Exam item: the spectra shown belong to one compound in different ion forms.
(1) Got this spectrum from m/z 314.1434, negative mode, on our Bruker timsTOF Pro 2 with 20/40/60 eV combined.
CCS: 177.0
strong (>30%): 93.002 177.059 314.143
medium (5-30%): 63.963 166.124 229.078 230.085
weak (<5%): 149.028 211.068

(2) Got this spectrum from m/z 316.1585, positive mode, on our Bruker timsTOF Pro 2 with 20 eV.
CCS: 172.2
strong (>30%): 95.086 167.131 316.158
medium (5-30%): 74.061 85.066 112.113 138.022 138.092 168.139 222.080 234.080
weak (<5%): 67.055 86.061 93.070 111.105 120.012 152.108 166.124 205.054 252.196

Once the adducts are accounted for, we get 315.1507 from 314.1434 as [M-H]-, 315.1512 from 316.1585 as [M+H]+.
formula	C15H25NO4S
fragments	from the [M-H]- precursor, 230.085 C10H16NO3S-, 177.059 C7H13O3S-, 166.124 C10H16NO-, 93.002 C2H5O2S-, 63.963 O2S-
smiles	CC(C(=O)NCC1(C2CC2)CC1)S(=O)(=O)C1CCOCC1
